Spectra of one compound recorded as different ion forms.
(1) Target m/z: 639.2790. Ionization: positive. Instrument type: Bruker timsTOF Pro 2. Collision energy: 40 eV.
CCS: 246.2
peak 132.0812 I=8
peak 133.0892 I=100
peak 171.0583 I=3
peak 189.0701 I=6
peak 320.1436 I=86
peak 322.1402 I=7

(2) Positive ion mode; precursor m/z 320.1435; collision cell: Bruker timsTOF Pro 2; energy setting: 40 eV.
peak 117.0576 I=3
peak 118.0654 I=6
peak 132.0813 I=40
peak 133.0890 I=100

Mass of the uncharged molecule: 319.1359 from 639.2790 as [2M+H]+; 319.1362 from 320.1435 as [M+H]+.
Formula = C16H21N3O2S
Fragments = from the [2M+H]+ precursor, 171.0583 C7H11N2OS+; 133.0892 C9H11N+; 132.0812 C9H10N+
Smiles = n1cn(CC(C)C)cc1S(=O)(=O)N1CCc2cccc(C)c21
